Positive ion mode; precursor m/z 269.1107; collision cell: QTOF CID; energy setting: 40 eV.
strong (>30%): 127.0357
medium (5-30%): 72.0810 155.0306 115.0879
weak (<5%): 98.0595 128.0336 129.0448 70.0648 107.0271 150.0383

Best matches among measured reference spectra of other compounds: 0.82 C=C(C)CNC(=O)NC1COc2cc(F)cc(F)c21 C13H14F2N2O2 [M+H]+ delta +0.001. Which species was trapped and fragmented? [M+H]+. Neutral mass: 268.1023. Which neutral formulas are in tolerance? C16H16N2S (0.0 ppm), C15H18ClFO (+1.5 ppm), C13H14F2N2O2 (+4.1 ppm), C7H17ClN6O3 (-6.1 ppm), C10H18F2N2O2S (-8.5 ppm); 22 CHNOPSFCl formulas within 10 ppm. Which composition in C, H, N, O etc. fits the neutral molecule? C13H14F2N2O2. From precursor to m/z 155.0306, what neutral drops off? C5H10N2O. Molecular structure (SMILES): C=CCN(C)C(=O)NC1COc2cc(F)cc(F)c21. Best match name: 1-(4,6-difluoro-2,3-dihydro-1-benzofuran-3-yl)-3-methyl-3-(prop-2-en-1-yl)urea.
